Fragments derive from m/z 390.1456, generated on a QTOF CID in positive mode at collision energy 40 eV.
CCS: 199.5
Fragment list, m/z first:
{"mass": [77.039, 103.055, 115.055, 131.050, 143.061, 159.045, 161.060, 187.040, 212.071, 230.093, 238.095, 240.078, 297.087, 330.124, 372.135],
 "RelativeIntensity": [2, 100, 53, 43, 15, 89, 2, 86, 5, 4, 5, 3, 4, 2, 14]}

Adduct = [M+H]+
Precursor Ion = C22H20N3O4+
Fragments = 187.040 C11H7O3+, 159.045 C10H7O2+, 103.055 C8H7+
Formula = C22H19N3O4
Smiles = Cc1ccc2c(=O)cc(C(=O)Nc3c(C)n(C)n(-c4ccccc4)c3=O)oc2c1
